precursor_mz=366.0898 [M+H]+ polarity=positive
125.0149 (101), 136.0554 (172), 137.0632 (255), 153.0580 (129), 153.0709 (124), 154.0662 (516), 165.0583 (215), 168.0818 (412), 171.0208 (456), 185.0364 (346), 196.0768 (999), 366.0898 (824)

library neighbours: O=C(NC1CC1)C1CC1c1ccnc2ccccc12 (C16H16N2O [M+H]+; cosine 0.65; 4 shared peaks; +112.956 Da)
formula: C18H17ClFNO4
fragments: 196.0768 C10H11FNO2+; 185.0364 C9H10ClO2+; 171.0208 C8H8ClO2+; 168.0818 C9H11FNO+; 165.0583 C9H8FNO+; 154.0662 C8H9FNO+; 137.0632 C8H8FN+; 136.0554 C8H7FN+
rdbe: 10
smiles: COc1ccc(N2Cc3cc(Cl)cc(OC)c3OC(C)C2=O)cc1F
instrument: Orbitrap ID-X
collision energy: stepped or merged NCE 20/30/60
